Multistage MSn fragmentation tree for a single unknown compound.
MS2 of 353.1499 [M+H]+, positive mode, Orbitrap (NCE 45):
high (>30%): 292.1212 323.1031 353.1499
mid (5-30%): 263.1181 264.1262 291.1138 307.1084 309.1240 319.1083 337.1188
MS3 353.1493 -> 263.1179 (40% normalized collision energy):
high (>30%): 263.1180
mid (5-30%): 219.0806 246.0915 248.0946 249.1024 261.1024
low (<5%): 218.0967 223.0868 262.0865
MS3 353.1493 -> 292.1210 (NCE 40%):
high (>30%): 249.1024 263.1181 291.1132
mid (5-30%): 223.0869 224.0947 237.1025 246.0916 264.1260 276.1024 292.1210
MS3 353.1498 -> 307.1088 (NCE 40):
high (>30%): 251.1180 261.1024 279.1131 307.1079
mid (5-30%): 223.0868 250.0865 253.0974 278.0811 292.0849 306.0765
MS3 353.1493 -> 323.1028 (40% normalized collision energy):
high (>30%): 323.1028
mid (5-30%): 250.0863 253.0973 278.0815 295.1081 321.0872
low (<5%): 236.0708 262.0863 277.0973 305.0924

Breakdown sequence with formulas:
C20H21N2O4+ -(C3H6O3)-> C17H15N2O+
C20H21N2O4+ -(C2H5O2)-> C18H16N2O2+
C20H21N2O4+ -(C2H6O)-> C18H15N2O3+
C20H21N2O4+ -(C2H6)-> C18H15N2O4+
- Best-fit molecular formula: C20H20N2O4
- Molecular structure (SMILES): COc1cc(-c2cc(-c3cccc(O)c3)cnc2N)cc(OC)c1OC
